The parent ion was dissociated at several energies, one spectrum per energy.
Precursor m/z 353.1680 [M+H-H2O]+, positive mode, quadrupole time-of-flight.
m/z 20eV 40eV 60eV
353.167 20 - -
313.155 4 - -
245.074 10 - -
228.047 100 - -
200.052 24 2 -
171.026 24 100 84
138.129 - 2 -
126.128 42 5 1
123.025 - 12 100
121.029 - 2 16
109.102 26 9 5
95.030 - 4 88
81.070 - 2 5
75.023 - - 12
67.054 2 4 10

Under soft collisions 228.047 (C10H8F2NO3+) leads; under hard collisions 123.025 (C7H4FO+) leads.
Question: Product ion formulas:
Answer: 228.047 C10H8F2NO3+; 200.052 C9H8F2NO2+; 171.026 C8H5F2O2+; 126.128 C8H16N+; 123.025 C7H4FO+; 121.029 C7H5O2+; 109.102 C8H13+; 95.030 C6H4F+
Question: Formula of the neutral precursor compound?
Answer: C18H24F2N2O4
Question: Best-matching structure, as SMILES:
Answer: O=C(CNC(=O)c1ccccc1OC(F)F)NCC1(O)CCCCCC1
